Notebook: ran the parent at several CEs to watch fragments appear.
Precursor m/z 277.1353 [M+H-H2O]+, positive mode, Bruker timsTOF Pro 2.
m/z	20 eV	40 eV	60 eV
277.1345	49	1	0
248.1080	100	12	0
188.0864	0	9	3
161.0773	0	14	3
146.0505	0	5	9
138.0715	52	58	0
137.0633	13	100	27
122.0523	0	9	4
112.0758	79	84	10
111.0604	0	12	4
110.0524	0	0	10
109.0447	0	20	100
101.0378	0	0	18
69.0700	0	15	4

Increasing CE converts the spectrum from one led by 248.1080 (C14H15FNO2+) to one led by 109.0447 (C7H6F+).
Fragmentation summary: 248.1080 C14H15FNO2+, 138.0715 C8H9FN+, 137.0633 C8H8FN+, 112.0758 C6H10NO+, 111.0604 C7H8F+, 110.0524 C7H7F+, 109.0447 C7H6F+, 101.0378 C8H5+. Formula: C15H19FN2O3. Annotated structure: CC1(C(=O)NCc2ccc(CO)c(F)c2)CCC(=O)NC1.
